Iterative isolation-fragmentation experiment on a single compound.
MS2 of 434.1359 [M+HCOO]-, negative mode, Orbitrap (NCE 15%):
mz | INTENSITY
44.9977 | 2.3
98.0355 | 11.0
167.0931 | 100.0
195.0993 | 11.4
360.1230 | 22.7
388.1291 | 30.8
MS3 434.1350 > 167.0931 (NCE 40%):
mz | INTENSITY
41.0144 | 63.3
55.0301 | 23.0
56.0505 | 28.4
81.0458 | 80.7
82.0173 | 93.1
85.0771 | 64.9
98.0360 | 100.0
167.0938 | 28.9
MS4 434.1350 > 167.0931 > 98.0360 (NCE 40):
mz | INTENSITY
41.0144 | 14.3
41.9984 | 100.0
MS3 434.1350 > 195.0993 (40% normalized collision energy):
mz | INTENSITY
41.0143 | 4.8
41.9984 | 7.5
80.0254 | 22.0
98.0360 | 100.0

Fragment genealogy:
C18H21ClN7O4- -(C11H10ClN3O3)-> C7H11N4O-
C18H21ClN7O4- -(C11H10ClNO3)-> C7H11N6O-
What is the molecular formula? C17H20ClN7O2. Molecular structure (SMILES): O=C(Cn1cnnn1)N1CCN(C(=O)NC2CCc3c(Cl)cccc32)CC1.
